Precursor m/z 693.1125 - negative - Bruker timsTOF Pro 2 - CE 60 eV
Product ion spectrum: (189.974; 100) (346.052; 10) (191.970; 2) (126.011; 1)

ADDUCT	[2M-H]-
FORMULA	C14H18ClNO5S
GROUPS	carboxylic acid; sulfonamide; benzene ring; aryl chloride
SMILES	O=C(O)C(CNS(=O)(=O)c1ccc(Cl)cc1)C1CCOCC1
